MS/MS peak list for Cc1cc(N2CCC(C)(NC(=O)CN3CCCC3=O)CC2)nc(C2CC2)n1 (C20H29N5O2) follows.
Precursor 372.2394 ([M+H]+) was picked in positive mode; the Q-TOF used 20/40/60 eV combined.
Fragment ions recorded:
(98.060 5%) "C5H8NO+"
(133.076 14%) "C8H9N2+"
(150.103 2%) "C8H12N3+"
(162.103 99%) "C9H12N3+"
(230.165 19%) "C14H20N3+"
(247.192 4%) "C14H23N4+"
(372.241 100%) "C20H30N5O2+"
Ion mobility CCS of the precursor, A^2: 190.7
